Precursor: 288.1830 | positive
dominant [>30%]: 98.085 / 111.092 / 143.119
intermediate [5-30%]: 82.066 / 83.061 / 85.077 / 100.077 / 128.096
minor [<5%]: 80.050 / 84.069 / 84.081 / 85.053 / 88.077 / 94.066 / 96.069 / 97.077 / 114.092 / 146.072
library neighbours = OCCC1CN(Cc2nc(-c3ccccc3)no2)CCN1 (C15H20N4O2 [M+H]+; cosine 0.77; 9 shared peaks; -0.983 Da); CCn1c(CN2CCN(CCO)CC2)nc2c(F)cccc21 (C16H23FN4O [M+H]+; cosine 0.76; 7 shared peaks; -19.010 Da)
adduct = [M+H]+
candidate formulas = C14H26ClN3O (-2.5 ppm), C7H23ClFN9 (+2.9 ppm), C15H21N5O (+3.9 ppm), C15H29NS2 (+5.5 ppm), C10H21F4N5 (+8.4 ppm); 10 CHNOPSFCl formulas within 10 ppm
formula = C15H21N5O
groups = methoxy, secondary amine, tertiary amine, benzene ring, piperazine
smiles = COCC1CNCCN1Cc1ncnn1-c1ccccc1
name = 2-(methoxymethyl)-1-[(1-phenyl-1H-1,2,4-triazol-5-yl)methyl]piperazine
instrument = Bruker timsTOF Pro 2
collision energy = 40 eV
